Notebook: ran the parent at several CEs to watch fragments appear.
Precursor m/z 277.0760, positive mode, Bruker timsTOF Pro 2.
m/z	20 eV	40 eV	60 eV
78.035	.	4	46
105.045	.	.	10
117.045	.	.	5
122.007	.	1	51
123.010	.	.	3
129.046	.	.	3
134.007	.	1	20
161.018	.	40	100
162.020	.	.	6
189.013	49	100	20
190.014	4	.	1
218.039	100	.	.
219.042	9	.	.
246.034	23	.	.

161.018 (C8H5N2S+) becomes the base peak at high energy, while 218.039 (C10H8N3OS+) holds that role at low energy.
Adduct:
[M+H]+
Molecular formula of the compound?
C12H12N4O2S
What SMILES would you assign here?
CNC(=O)CNC(=O)c1csc(-c2ccccn2)n1
Name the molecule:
N-methyl-2-{[2-(pyridin-2-yl)-1,3-thiazol-4-yl]formamido}acetamide
